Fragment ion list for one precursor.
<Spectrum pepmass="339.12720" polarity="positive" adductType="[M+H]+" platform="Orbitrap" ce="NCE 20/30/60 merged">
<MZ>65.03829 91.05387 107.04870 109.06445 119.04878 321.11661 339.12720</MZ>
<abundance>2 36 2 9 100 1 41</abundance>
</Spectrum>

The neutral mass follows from [M+H]+ as 339.12720 - 1.0073 = 338.1199 Da.
Elemental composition C18H18N4OS (-0.6 ppm, RDBE 12), picked from 36 formulas within 5 ppm.
Consistent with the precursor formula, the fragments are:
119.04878 C8H7O+, loss of C10H12N4S
91.05387 C7H7+, loss of C11H12N4OS
Structural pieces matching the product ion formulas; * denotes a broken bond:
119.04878 *C(=O)c1ccccc1C
91.05387 *c1ccccc1C
Result: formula C18H18N4OS, SMILES Cc1ccccc1C(=O)NNc1ncnc2sc3c(c12)CCCC3
